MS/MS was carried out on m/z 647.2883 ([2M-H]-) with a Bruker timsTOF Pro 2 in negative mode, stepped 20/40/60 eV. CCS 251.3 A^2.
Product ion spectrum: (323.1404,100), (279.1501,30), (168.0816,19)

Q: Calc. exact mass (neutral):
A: 324.1474
Q: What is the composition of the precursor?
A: C38H39N4O6-
Q: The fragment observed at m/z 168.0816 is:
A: C12H10N-
Q: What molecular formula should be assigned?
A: C19H20N2O3
Q: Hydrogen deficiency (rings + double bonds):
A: 11
Q: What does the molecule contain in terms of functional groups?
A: carboxylic acid, amide, benzene ring, pyridine, piperidine
Q: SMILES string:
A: C1(c2cc(C(=O)N3CCCC(C(=O)O)C3)c3ccccc3n2)CC1
